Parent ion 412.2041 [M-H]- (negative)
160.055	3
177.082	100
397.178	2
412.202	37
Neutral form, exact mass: 413.2115. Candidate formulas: C23H28FN3O3 (-0.2 ppm), C13H26F3N9O3 (+0.7 ppm), C20H32ClF4NO (+1.3 ppm), C15H35N5O4S2 (-4.0 ppm), C18H31N5O4S (+4.1 ppm); 42 CHNOPSFCl formulas within 5 ppm. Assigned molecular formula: C23H28FN3O3. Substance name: 1-[1-(3,4-dimethoxyphenyl)-2-methylpropyl]-3-[2-(5-fluoro-1H-indol-3-yl)ethyl]urea. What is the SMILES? COc1ccc(C(NC(=O)NCCc2c[nH]c3ccc(F)cc23)C(C)C)cc1OC. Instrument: Orbitrap ID-X. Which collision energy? 20% (normalized).
